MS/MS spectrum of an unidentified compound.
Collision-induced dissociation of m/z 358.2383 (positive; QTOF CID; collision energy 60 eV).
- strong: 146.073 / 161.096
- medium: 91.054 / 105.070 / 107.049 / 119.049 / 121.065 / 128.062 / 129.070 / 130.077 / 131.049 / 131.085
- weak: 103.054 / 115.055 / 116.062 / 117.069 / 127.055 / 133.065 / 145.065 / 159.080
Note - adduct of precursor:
[M+H]+
Molecular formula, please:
C22H31NO3
Give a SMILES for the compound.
C1CCc2cc(OC)ccc2C1CC(=O)N1CCC2(CC(OCC)C2)C1
